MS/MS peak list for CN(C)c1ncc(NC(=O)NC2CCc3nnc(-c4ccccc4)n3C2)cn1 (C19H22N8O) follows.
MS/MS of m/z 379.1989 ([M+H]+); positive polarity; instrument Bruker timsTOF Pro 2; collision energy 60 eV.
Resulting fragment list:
#m/z,intensità %,assegnazione
104.050,74,
122.036,41,C5H4N3O+
150.054,47,
159.080,70,
165.078,90,C7H9N4O+
172.087,40,C10H10N3+
198.103,83,C12H12N3+
241.109,100,C13H13N4O+
